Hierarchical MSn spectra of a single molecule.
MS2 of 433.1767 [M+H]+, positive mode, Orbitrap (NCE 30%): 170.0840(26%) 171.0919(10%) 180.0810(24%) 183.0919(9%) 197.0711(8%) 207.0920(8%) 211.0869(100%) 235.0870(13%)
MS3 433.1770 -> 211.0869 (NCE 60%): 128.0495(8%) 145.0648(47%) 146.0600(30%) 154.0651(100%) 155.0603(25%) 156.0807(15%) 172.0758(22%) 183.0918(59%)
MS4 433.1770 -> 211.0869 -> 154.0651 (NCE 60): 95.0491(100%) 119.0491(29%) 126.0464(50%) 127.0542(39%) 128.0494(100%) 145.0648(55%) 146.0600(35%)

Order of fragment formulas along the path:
C26H21N6O+ -(C13H10N4)-> C13H11N2O+ -(C2H3NO)-> C11H8N+
1. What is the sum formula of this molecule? C26H20N6O
2. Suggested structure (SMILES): c1cccc(-c2c(-c3ccncc3)nnn2CC(=O)Nc2ccc(-c3ccccc3)cn2)c1
3. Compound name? IWP-O1
